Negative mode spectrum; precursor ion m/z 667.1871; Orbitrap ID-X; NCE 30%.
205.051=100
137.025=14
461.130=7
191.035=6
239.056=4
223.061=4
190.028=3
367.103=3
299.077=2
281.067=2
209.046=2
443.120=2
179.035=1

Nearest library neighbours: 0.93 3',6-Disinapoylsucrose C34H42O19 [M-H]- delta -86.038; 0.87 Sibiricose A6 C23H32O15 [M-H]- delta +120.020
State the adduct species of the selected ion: [M-H]-
Molecular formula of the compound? C30H36O17
Main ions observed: 461.130 C19H25O13-; 239.056 C11H11O6-; 205.051 C11H9O4-; 191.035 C10H7O4-; 137.025 C7H5O3-
Class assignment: Phenylpropanoids and polyketides > Cinnamic acids and derivatives
Natural-product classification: Shikimates and Phenylpropanoids; Phenylpropanoids (C6-C3)
Structural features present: ester, phenol, alcohol, methoxy, glycoside, benzene ring
Canonical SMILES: COc1cc(C=CC(=O)OC2C(O)C(CO)OC2(CO)OC2OC(COC(=O)c3ccc(O)cc3)C(O)C(O)C2O)cc(OC)c1O
Name: Tenuifoliside B
Identify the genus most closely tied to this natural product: Polygala
